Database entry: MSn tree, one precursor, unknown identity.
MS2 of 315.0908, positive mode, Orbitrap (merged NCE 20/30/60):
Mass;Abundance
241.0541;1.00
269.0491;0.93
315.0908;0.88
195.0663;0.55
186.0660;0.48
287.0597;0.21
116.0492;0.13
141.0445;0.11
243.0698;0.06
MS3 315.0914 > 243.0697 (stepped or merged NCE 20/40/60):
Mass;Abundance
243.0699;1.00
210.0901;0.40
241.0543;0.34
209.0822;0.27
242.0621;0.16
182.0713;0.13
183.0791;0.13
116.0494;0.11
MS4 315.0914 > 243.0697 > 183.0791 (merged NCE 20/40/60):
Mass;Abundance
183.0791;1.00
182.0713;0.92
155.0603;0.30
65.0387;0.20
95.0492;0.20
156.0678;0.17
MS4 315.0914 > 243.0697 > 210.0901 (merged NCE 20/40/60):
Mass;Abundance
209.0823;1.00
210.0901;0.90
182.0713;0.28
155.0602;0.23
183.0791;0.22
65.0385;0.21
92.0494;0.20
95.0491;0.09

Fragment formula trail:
C15H15N4O2S+ -(C3H4O2)-> C12H11N4S+ -(HS)-> C12H10N4+
Question: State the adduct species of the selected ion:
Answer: [M+H]+
Question: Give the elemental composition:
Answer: C15H14N4O2S
Question: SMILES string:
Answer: c1ccc(-n2ncc3c(SCC(=O)OCC)ncnc32)cc1
